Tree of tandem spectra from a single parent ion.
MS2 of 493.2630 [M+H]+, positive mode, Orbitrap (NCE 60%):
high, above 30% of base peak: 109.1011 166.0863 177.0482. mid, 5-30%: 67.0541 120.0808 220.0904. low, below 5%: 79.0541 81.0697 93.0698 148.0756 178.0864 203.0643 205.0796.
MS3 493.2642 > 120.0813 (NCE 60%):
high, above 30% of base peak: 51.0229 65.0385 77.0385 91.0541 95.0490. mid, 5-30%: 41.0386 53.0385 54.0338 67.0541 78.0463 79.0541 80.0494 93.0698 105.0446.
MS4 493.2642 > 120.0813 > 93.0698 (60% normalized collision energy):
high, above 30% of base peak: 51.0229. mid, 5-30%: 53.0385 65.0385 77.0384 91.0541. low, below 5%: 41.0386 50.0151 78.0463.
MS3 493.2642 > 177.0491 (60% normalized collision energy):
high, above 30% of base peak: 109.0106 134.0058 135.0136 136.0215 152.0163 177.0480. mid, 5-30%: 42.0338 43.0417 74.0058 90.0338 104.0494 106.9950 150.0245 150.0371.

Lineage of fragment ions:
C28H37N4O2S+ -(C20H27N3O2S)-> C8H10N+ -(CHN)-> C7H9+
C28H37N4O2S+ -(C19H28N2O2)-> C9H9N2S+
FORMULA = C28H36N4O2S
SMILES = O=C1C2C3CCC(C3)C2C(=O)N1CC1CCCCC1CN1CCN(c2nsc3ccccc23)CC1
NAME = Lurasidone
